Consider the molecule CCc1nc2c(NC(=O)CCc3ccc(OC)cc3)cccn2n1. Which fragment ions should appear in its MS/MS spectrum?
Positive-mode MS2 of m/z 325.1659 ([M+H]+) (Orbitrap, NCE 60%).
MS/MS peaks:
108.0555/0.022
121.0646/1.000
135.0803/0.023
145.0647/0.107
163.0978/0.148
